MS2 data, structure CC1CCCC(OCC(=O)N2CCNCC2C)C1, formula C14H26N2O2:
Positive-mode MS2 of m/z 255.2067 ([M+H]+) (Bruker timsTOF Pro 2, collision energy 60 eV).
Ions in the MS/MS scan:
102.055:100 84.081:97 101.108:63 82.064:20 81.033:15 70.065:11 69.071:10 80.049:10 142.087:9 81.056:8 83.061:8 82.054:8
CCS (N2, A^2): 165.9
